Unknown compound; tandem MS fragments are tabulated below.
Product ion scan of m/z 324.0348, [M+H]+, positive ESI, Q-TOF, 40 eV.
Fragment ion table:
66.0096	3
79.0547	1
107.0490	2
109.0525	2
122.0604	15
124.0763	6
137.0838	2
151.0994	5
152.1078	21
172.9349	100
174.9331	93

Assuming [M+H]+, subtracting the adduct gives 324.0348 - 1.0073 = 323.0275 Da for the neutral.
Allowing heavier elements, C13H14BrN3O2 fits at +1.8 ppm (RDBE 8).
Main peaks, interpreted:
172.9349 C4H2BrN2O+, loss of C9H13NO
152.1078 C9H14NO+, loss of C4HBrN2O
151.0994 C9H13NO+, loss of C4H2BrN2O
124.0763 C7H10NO+, loss of C6H5BrN2O
122.0604 C7H8NO+, loss of C6H7BrN2O
Annotated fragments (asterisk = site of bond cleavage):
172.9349 *C(=O)c1[nH]ncc1Br
152.1078 *Nc1ccc(OCC)c(C)c1
151.0994 *Nc1ccc(OCC)c(C)c1
124.0763 *Nc1ccc(O*)c(C)c1
We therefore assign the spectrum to CCOc1ccc(NC(=O)c2[nH]ncc2Br)cc1C, a compound of formula C13H14BrN3O2.
